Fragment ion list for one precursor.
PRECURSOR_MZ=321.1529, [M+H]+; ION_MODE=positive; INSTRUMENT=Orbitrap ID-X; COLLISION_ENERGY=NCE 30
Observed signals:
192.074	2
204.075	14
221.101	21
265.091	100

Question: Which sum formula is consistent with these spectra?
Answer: C13H19F3N4O2
Question: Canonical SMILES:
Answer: c12nnc(CNC(=O)OC(C)(C)C)n1CC(C(F)(F)F)CC2
